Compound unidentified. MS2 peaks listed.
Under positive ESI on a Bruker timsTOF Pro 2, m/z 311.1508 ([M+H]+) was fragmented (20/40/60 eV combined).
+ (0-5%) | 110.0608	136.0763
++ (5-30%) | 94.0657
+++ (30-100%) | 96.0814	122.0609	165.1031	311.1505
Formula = C17H18N4O2
Smiles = c1ccc2c(=O)[nH]c(CN3CCC(c4ncco4)CC3)nc2c1
